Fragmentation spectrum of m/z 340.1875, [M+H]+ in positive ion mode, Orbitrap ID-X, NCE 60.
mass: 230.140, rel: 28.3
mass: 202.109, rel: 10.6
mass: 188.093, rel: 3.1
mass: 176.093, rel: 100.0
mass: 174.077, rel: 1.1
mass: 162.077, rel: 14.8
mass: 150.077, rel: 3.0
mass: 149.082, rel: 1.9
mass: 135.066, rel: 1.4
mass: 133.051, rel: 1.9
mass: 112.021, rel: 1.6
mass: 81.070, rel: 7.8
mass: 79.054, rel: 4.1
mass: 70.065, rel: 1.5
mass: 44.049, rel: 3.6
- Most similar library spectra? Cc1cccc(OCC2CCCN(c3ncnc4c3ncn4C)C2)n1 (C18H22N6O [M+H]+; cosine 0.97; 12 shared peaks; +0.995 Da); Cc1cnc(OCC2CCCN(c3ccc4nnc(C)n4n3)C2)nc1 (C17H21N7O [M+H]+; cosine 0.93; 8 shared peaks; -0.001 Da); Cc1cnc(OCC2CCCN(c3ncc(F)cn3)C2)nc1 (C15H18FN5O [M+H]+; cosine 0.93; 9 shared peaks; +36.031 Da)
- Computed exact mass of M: 339.1808
- Candidate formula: C17H21N7O
- Major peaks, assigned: 230.140 C12H16N5+, 202.109 C10H12N5+, 188.093 C9H10N5+, 176.093 C8H10N5+, 162.077 C7H8N5+, 81.070 C6H9+, 79.054 C6H7+, 44.049 C2H6N+
- What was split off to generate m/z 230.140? C5H6N2O
- Ring/double-bond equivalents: 11
- Can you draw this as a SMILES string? Cc1cnc(OCC2CCCN(c3ncnc4c3cnn4C)C2)nc1
